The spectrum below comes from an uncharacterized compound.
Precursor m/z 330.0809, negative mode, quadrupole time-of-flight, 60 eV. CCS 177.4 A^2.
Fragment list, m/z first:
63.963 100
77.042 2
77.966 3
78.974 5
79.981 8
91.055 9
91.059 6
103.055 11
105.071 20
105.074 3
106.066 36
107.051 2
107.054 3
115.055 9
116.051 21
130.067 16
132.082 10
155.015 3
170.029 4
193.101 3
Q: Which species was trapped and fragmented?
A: [M-H]-
Q: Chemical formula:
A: C17H17NO4S
Q: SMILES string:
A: Cc1ccc(S(=O)(=O)NCC2Cc3ccccc32)cc1C(=O)O
